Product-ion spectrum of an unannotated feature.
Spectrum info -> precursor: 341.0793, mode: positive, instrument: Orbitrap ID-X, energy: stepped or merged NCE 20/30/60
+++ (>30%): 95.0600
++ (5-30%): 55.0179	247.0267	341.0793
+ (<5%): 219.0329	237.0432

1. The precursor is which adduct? [M+H]+
2. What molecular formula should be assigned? C17H13ClN4O2
3. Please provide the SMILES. O=C(Cn1cnc(-c2ccc(Cl)cc2)cc1=O)Nc1ccncc1
